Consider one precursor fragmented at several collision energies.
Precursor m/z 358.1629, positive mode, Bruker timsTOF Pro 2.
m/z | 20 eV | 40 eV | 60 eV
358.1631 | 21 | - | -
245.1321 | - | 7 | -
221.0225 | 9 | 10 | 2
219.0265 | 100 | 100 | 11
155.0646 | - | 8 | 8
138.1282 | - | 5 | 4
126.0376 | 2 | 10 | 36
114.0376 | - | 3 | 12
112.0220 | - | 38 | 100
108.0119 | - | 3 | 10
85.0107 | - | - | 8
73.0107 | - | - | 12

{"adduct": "[M+H]+", "fragments": "126.0376 C6H8NS+; 114.0376 C5H8NS+; 112.0220 C5H6NS+", "formula": "C16H27N3O2S2", "smiles": "Cc1cnc(CCN(C)S(=O)(=O)N2CCC3CCCCC3C2)s1"}
